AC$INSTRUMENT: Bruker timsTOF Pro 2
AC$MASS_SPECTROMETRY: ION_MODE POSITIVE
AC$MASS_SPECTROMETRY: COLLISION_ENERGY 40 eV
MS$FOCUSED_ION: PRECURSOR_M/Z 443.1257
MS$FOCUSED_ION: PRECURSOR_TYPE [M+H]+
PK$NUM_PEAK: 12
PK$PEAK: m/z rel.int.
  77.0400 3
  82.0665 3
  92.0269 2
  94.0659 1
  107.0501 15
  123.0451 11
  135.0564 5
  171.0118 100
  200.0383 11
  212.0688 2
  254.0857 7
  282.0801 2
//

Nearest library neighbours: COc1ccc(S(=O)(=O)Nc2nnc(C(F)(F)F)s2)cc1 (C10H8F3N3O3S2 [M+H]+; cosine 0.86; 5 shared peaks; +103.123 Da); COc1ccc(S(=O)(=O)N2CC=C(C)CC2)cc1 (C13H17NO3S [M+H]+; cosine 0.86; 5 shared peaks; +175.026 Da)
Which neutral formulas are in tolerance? C13H27ClF3N4O3PS (+0.5 ppm), C20H27ClF4S2 (+1.2 ppm), C20H21F3N2O4S (+2.3 ppm), C17H29Cl2FN4S2 (-2.4 ppm), C16H23F4N4O2PS (-7.1 ppm); 310 CHNOPSFCl formulas within 10 ppm
Chemical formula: C20H21F3N2O4S
RDB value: 10
Structural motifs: amide; methoxy; sulfonamide; benzene ring; piperidine; trifluoromethyl
Deduced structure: COc1ccc(S(=O)(=O)N2CCC(C(=O)Nc3ccc(C(F)(F)F)cc3)CC2)cc1
